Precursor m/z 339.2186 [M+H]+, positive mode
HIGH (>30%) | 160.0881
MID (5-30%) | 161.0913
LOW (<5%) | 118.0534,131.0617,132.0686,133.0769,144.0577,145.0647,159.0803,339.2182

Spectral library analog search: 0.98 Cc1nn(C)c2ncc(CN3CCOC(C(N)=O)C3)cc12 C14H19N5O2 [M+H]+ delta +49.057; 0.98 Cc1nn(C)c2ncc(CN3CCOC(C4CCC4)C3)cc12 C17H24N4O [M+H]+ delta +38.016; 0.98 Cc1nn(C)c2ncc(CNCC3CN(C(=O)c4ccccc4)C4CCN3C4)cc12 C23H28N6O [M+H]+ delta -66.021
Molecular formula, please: C20H26N4O
Interpret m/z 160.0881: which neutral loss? C11H17NO
Give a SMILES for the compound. Cc1nn(C)c2ncc(CN(Cc3ccccc3)CC(C)(C)O)cc12
Which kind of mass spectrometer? Bruker timsTOF Pro 2
Collision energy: stepped 20/40/60 eV
CCS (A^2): 184.6
